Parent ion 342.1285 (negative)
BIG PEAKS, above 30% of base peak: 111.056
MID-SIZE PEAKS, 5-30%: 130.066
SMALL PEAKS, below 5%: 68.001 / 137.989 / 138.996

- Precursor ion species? [M-H]-
- Neutral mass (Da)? 343.1354
- Formula: C18H21N3O2S
- Total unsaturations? 10
- Structural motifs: amide, benzene ring, thiazole
- What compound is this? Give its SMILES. Cc1cccc2c1N(C(=O)Cc1csc(NC(=O)C(C)C)n1)CC2
- Which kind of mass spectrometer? Bruker timsTOF Pro 2
- Collision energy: 60 eV
- CCS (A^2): 247.4
